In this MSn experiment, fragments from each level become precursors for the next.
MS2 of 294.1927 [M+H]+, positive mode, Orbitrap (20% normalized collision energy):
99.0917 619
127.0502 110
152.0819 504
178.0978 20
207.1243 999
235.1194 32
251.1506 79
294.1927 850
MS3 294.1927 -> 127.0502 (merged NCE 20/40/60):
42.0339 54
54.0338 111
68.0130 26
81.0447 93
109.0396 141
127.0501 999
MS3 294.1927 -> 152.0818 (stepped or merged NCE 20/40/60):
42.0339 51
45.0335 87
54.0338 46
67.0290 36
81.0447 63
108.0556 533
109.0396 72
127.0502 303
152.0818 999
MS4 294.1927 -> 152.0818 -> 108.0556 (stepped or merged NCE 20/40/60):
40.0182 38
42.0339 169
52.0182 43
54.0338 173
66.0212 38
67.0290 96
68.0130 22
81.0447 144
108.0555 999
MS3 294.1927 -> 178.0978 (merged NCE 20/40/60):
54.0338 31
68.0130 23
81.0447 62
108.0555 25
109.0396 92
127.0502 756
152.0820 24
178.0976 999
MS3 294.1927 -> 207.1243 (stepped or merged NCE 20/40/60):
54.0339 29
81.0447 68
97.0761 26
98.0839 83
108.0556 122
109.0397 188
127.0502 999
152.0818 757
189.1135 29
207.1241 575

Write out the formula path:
C14H24N5O2+ -(C7H14N2O)-> C7H10N3O+ -(C2H4O)-> C5H6N3+
C14H24N5O2+ -(C5H12N2O)-> C9H12N3O+
C14H24N5O2+ -(C4H9NO)-> C10H15N4O+
Q: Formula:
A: C14H23N5O2
Q: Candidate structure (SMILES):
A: CC(C)NC(=O)CN1CCN(C(=O)c2cn(C)cn2)CC1
